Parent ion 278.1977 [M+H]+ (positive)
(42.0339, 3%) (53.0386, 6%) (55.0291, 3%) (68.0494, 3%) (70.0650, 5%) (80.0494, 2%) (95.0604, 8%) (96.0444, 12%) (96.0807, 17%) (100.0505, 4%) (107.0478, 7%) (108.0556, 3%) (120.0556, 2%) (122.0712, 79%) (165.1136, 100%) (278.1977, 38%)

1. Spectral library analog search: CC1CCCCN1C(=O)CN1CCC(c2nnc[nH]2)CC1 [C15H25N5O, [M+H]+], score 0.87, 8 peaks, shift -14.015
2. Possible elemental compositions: C14H23N5O (+0.6 ppm), C14H31NS2 (+2.3 ppm), C11H24FN5O2 (-3.5 ppm)
3. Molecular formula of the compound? C14H23N5O
4. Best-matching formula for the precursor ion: C14H24N5O+
5. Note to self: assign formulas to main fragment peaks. 165.1136 C8H13N4+, 122.0712 C6H8N3+, 96.0807 C6H10N+
6. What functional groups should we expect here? amide, tertiary amine, piperidine
7. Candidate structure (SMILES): O=C(CN1CCC(c2ncn[nH]2)CC1)N1CCCCC1
8. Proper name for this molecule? 1-(piperidin-1-yl)-2-[4-(4H-1,2,4-triazol-3-yl)piperidin-1-yl]ethan-1-one
9. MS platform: Orbitrap ID-X, MSn scans merged into one pseudo-MS2
10. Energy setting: NCE 20/30/40/60 merged
